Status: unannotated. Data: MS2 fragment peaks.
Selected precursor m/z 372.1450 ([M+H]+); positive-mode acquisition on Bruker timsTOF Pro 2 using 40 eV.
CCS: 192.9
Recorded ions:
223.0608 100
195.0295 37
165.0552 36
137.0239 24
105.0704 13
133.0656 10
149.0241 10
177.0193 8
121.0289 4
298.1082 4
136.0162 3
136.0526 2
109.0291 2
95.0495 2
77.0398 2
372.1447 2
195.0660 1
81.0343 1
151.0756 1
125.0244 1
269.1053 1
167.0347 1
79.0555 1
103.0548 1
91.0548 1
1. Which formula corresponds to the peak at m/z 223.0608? C11H11O5+
2. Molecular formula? C20H21NO6
3. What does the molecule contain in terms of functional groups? carboxylic acid, amide, benzene ring
4. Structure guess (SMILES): CCOc1cc(C(=O)NC2COc3ccccc3C2)ccc1OCC(=O)O
